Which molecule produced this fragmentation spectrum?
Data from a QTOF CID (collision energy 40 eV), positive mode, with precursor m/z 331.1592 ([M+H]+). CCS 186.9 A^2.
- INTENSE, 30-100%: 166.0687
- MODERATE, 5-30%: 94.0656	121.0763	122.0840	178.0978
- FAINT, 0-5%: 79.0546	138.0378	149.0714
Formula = C17H22N4OS
Smiles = CN(C)c1cc(C(=O)NCCc2nc3c(s2)CCCC3)ccn1
